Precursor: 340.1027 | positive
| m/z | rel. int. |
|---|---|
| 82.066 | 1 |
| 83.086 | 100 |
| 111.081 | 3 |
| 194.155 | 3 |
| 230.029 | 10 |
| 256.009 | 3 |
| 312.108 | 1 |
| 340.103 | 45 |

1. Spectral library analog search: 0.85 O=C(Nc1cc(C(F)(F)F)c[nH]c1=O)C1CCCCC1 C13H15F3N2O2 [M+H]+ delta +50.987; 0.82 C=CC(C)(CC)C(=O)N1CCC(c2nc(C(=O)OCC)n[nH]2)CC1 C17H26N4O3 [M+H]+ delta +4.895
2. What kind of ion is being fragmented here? [M+H]+
3. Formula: C15H22BrN3O
4. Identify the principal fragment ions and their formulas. 256.009 C9H11BrN3O+; 230.029 C8H13BrN3+; 83.086 C6H11+
5. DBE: 6
6. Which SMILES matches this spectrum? C=CC(C)(CC)C(=O)N1CCC(n2cc(Br)cn2)CC1
7. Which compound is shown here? 1-[4-(4-bromo-1H-pyrazol-1-yl)piperidin-1-yl]-2-ethyl-2-methylbut-3-en-1-one
8. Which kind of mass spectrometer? Bruker timsTOF Pro 2
9. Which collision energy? 20/40/60 eV combined
10. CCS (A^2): 173.0
